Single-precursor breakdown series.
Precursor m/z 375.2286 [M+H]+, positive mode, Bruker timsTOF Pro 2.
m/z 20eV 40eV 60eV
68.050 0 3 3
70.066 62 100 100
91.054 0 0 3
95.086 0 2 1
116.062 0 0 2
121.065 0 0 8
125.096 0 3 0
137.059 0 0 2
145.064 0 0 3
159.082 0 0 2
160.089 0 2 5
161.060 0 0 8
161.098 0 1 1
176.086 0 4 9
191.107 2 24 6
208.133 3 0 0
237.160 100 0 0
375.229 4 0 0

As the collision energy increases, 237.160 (C13H21N2O2+) gives way to 70.066 (C4H8N+) as the dominant ion.
Formula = C21H30N2O4
Smiles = COc1ccc(C2CCCN2C(=O)NC2C3CCOC3C2(C)C)c(OC)c1
Name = 2-(2,4-dimethoxyphenyl)-N-{7,7-dimethyl-2-oxabicyclo[3.2.0]heptan-6-yl}pyrrolidine-1-carboxamide
